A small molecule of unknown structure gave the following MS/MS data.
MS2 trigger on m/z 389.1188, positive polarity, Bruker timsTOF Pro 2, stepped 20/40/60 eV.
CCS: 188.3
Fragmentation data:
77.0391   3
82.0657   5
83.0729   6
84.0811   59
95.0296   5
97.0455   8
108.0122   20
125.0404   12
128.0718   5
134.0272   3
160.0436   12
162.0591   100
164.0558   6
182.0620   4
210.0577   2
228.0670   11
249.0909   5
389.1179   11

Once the [M+H]+ adduct is accounted for, M = 389.1188 - 1.0073 = 388.1115 Da.
Of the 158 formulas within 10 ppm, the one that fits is C16H21FN2O6S (+2.8 ppm, RDBE 7).
Diagnostic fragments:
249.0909 C9H17N2O4S+, loss of C7H5FO2
228.0670 C10H11FNO4+, loss of C6H11NO2S
162.0591 C6H12NO2S+, loss of C10H10FNO4
125.0404 C7H6FO+, loss of C9H16N2O5S
108.0122 C2H6NO2S+, loss of C14H16FNO4
97.0455 C6H6F+, loss of C10H16N2O6S
95.0296 C6H4F+, loss of C10H18N2O6S
84.0811 C5H10N+, loss of C11H12FNO6S; tetrahydropyridinium (piperidine type)
83.0729 C5H9N+, loss of C11H13FNO6S
Q: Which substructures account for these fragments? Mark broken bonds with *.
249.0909 *CN(C(=O)CO*)C1CCN(S(C)(=O)=O)CC1
228.0670 *N(CC(=O)O)C(=O)COc1ccccc1F
162.0591 *C1CCN(S(C)(=O)=O)CC1
125.0404 *COc1ccccc1F
Pretty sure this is 2-[2-(2-fluorophenoxy)-N-(1-methanesulfonylpiperidin-4-yl)acetamido]acetic acid, C16H21FN2O6S, SMILES O=C(O)CN(C(=O)COc1ccccc1F)C1CCN(S(C)(=O)=O)CC1.
